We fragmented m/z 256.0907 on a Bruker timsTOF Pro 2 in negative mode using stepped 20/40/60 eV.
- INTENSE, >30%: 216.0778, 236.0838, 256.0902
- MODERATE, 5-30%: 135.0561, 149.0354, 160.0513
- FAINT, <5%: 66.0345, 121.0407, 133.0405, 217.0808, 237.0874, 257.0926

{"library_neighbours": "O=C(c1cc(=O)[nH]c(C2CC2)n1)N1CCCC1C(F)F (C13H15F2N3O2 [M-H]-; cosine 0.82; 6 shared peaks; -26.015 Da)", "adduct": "[M-H]-", "candidate_formulas": "C12H17FNO2P (-0.5 ppm), C11H13F2N3O2 (+1.5 ppm), C8H14F3N3O3 (-2.9 ppm); 16 CHNOPSFCl formulas within 10 ppm", "formula": "C11H13F2N3O2", "fragments": "236.0838 C11H11FN3O2-; 216.0778 C11H10N3O2-; 160.0513 C8H6N3O-; 149.0354 C7H5N2O2-; 135.0561 C7H7N2O-", "groups": "amide; pyrimidine", "smiles": "C1CC1c1nc(C(=O)NC(C)C(F)F)cc(=O)[nH]1"}
